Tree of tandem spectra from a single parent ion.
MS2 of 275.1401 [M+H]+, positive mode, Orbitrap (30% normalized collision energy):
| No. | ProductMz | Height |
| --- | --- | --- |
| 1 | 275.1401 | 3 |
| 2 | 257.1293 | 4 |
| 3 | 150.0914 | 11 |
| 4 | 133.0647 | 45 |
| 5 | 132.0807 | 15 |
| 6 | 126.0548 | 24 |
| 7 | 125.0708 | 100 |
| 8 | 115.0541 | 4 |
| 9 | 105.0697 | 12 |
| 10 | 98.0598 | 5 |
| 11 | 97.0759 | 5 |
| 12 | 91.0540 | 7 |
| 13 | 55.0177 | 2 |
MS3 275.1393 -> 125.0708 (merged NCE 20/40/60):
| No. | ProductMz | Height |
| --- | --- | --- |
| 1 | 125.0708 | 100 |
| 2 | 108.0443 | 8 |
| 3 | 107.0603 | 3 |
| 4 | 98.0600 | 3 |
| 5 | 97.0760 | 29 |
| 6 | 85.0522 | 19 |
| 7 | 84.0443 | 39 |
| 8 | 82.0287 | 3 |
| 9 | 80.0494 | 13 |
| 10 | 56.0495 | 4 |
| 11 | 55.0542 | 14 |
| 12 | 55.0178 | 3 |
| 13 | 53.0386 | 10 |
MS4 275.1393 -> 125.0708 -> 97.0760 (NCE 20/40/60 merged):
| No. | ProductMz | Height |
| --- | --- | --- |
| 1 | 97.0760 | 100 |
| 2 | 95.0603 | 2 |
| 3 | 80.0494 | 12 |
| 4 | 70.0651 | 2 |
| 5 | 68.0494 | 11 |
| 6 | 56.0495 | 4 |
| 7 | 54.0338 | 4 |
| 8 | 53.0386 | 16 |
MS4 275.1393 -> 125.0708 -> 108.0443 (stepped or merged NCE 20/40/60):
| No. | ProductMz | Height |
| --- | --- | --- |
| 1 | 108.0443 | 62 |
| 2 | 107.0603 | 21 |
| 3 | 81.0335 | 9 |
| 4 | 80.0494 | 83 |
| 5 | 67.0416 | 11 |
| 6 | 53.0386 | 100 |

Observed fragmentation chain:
C15H19N2O3+ -(C9H10O2)-> C6H9N2O+ -(CO)-> C5H9N2+
C15H19N2O3+ -(C9H10O2)-> C6H9N2O+ -(H3N)-> C6H6NO+
Empirical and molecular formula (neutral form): C15H18N2O3
Annotated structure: O=C(CC1CCNC1=O)NC1(c2ccccc2)COC1
